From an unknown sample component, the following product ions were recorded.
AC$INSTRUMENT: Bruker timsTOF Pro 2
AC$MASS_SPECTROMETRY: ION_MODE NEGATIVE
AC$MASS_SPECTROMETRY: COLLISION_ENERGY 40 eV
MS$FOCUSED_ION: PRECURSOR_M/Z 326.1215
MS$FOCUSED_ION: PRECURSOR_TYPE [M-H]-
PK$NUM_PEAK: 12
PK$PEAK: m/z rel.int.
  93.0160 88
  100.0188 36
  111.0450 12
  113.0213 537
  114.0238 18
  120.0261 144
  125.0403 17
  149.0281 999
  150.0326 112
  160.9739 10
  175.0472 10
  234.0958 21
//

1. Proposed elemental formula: C16H19F2NO4
2. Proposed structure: O=C(O)CCN(Cc1cccc(F)c1F)C(=O)C1CCCOC1
3. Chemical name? 3-{N-[(2,3-difluorophenyl)methyl]-1-(oxan-3-yl)formamido}propanoic acid
